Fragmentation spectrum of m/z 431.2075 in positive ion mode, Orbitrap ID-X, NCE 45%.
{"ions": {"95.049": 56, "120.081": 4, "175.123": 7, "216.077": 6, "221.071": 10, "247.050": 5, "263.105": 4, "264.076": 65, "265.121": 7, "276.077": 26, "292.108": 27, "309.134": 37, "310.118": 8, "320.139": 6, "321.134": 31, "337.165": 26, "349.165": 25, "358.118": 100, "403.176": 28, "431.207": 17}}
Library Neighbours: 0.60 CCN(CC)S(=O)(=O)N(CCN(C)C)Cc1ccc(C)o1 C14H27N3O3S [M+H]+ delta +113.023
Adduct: [M+H]+
Neutral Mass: 430.2005
Formula: C25H26N4O3
Fragments: 358.118 C21H16N3O3+; 321.134 C18H17N4O2+; 309.134 C17H17N4O2+; 264.076 C15H10N3O2+; 95.049 C6H7O+
Class: Benzodiazines
Smiles: CCN(CC)c1nc2cc(C(=O)NCc3ccc(C)o3)ccc2c(=O)n1-c1ccccc1
